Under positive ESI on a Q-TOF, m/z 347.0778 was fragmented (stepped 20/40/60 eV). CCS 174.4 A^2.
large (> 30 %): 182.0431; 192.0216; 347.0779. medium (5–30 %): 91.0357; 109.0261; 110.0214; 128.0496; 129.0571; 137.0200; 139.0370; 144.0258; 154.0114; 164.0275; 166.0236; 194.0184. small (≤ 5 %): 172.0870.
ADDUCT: [M+H]+
FORMULA: C15H14ClF3N2O2
SMILES: Cc1[nH]c2ccc(Cl)cc2c1C(=O)N1CCC(O)(C(F)(F)F)C1
